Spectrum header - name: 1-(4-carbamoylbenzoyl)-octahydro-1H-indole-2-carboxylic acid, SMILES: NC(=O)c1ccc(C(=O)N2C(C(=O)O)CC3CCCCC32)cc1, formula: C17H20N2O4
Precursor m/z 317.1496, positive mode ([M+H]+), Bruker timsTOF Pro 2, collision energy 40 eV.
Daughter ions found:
75.0232:2 | 81.0699:2 | 92.0497:2 | 103.0182:25 | 120.0448:17 | 124.1122:10 | 148.0400:100
